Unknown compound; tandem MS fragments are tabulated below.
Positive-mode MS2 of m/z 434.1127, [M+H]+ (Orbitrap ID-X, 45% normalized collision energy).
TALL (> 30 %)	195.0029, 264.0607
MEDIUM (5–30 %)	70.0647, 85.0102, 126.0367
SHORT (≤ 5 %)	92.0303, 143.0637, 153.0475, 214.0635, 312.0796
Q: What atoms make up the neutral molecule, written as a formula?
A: C16H21F2N5O3S2
Q: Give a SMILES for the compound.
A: Cc1nc(CCNC(=O)C2CCCN2S(=O)(=O)c2cnn(C(F)F)c2C)cs1
Q: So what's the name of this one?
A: 1-{[1-(DIFLUOROMETHYL)-5-METHYL-1H-PYRAZOL-4-YL]SULFONYL}-N-[2-(2-METHYL-1,3-THIAZOL-4-YL)ETHYL]PROLINAMIDE
